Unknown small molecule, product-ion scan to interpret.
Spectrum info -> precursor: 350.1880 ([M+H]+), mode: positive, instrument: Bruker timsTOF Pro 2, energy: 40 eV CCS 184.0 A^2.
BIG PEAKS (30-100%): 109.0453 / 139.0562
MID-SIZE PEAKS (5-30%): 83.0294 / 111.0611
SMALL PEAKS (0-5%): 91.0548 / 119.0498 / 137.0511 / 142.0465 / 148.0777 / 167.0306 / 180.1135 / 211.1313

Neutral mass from [M+H]+: 350.1880 - 1.0073 = 349.1807 Da.
Searched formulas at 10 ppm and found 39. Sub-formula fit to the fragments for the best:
C11H24FN9OS -0.4 ppm, 100%
C18H24FN3O3 +1.6 ppm, 98%
C18H27ClF3N +6.6 ppm, 100%
Fragment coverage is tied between C18H24FN3O3 and C18H27ClF3N; the assignment is C18H24FN3O3 (+1.6 ppm, RDBE 8).
My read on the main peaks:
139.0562 C8H8FO+, loss of C10H17N3O2
111.0611 C7H8F+, loss of C11H17N3O3
109.0453 C7H6F+, loss of C11H19N3O3; fluorobenzyl
83.0294 C5H4F+, loss of C13H21N3O3
Here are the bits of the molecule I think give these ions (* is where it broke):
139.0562 *Cc1cc(F)ccc1OC
111.0611 *Cc1cc(F)ccc1*
109.0453 *Cc1cc(F)ccc1*
The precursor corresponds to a C18H24FN3O3 species with structure C(Cn1cc(C2OCCC2NCc2cc(F)ccc2OC)cn1)OC.
